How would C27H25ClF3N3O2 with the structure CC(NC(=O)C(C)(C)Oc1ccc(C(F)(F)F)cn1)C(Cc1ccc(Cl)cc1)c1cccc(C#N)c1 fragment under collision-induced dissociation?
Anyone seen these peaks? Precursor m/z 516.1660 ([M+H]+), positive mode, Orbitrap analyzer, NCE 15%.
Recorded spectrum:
BIG PEAKS (above 30% of base peak): 232.0582	353.1411
MID-SIZE PEAKS (5-30%): 164.0319
SMALL PEAKS (below 5%): 204.0633	325.1466
